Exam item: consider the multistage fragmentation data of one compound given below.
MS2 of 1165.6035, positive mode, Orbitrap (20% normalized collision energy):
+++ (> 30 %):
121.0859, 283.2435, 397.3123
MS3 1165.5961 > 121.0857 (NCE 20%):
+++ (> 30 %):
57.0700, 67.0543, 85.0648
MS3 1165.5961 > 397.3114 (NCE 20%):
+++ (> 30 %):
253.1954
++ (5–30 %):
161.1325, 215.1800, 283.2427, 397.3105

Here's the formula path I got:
C56H93O25+ -(C51H80O22)-> C5H13O3+
C56H93O25+ -(C29H52O23)-> C27H41O2+
Question: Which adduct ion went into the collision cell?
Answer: [M+H]+
Question: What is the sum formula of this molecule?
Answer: C56H92O25
Question: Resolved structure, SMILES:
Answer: C12=CCC3C(CCC4(C)C3CC3OC5(CCC(C)CO5)C(C)C34)C1(C)CCC(OCCC(COC1OC(CO)C(OC3OC(CO)C(O)C(O)C3O)C(O)C1O)COC1OC(CO)C(OC3OC(CO)C(O)C(O)C3O)C(O)C1O)C2
Question: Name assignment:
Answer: Glyco-diosgenin
